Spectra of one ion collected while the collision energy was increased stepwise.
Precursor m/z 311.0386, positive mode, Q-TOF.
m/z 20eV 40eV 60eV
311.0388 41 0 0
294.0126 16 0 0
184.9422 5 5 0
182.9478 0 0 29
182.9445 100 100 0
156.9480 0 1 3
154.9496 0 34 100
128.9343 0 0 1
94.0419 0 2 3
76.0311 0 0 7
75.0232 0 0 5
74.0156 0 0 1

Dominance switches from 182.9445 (C7H4BrO+) to 154.9496 (C6H4Br+) across the collision energy range.
What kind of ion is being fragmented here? [M+H]+
Key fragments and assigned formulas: 294.0126 C13H13BrNO2+; 182.9445 C7H4BrO+; 154.9496 C6H4Br+
Give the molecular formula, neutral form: C13H15BrN2O2
Structural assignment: CC1CN(C(=O)c2ccccc2Br)CC1C(N)=O
Name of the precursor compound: (3S,4S)-1-(2-bromobenzoyl)-4-methylpyrrolidine-3-carboxamide
